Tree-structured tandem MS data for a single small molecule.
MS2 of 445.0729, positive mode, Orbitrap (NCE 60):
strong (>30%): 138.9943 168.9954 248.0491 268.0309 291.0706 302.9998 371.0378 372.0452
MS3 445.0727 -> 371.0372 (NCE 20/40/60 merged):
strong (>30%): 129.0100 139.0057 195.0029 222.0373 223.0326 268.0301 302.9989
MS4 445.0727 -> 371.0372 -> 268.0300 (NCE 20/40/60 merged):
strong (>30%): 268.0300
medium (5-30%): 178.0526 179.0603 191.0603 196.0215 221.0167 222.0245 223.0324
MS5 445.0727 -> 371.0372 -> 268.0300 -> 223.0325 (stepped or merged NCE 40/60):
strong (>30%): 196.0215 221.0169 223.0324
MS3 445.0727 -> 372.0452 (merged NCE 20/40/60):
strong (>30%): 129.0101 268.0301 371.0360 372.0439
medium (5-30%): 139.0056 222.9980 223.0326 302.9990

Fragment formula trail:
C20H18ClN4O4S+ -(C3H6O2)-> C17H12ClN4O2S+
Determine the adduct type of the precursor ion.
[M+H]+
What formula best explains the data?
C20H17ClN4O4S
Best-matching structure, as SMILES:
O=C(O)c1sc2c(c1C)C(c1ccc(Cl)cc1)=NC(CC(=O)OC)c1nnc(C)n1-2
Compound:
PROTAC BET-binding moiety 2
